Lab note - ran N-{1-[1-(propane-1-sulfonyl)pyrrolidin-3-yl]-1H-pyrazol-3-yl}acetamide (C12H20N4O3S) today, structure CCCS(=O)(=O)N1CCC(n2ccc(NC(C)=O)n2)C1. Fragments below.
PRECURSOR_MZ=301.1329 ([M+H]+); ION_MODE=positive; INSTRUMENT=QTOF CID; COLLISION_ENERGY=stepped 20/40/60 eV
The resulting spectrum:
68.050 8 C4H6N+
69.057 4 C4H7N+
70.065 18 C4H8N+
84.056 9 C3H6N3+
108.056 9 C5H6N3+
116.017 3 C4H6NOS+
126.067 3 C5H8N3O+
134.071 9 C7H8N3+
259.123 100 C10H19N4O2S+
283.123 25 C12H19N4O2S+
301.134 19 C12H21N4O3S+
CCS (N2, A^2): 165.6
